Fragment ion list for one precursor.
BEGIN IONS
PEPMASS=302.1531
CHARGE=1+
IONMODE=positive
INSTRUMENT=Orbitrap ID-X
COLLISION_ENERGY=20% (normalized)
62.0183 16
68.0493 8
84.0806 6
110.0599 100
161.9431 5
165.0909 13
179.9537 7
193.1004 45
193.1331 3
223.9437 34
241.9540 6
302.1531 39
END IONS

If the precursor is [M+H]+, then M = 302.1531 - 1.0073 = 301.1458 Da.
Candidates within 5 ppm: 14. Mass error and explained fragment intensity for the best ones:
C13H23N3O3S -0.6 ppm, 79%
C11H17F2N7O -1.5 ppm, 67%
C21H19NO -2.8 ppm, 65%
C15H24ClNO3 +4.5 ppm, 52%
Given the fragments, C13H23N3O3S is the most plausible formula (-0.6 ppm; RDBE 4).
Main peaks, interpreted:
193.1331 C11H17N2O+, loss of C2H7NO2S
193.1004 C7H17N2O2S+, loss of C6H7NO
110.0599 C6H8NO+, loss of C7H16N2O2S
84.0806 C5H10N+, loss of C8H14N2O3S; tetrahydropyridinium (piperidine type)
68.0493 C4H6N+, loss of C9H18N2O3S
Putative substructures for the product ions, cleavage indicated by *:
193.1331 *C1CCCN(Cc2c(C)noc2C)C1
193.1004 *N1CCCC(N(C)S(C)(=O)=O)C1
110.0599 *Cc1c(C)noc1C
84.0806 *C1CCCN(*)C1
In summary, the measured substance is c1(C)onc(C)c1CN1CCCC(N(C)S(C)(=O)=O)C1, of composition C13H23N3O3S.
